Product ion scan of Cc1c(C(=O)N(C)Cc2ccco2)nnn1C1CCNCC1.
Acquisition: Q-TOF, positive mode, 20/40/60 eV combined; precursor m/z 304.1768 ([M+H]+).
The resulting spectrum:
81.0345 809 C5H5O+
82.0664 584 C5H8N+
84.0819 864 C5H10N+
136.0766 585
153.1395 383
165.1032 296
193.0980 999
304.1777 636 C15H22N5O2+
CCS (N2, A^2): 179.7
